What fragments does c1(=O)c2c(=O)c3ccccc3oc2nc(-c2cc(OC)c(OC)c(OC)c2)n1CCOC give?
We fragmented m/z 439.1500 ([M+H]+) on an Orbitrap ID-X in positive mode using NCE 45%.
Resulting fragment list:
Less abundant (5-30%): 188.0342; 320.0789; 407.1235; 351.0606; 377.0766. Abundant (above 30% of base peak): 59.0490; 381.1076; 206.0447.
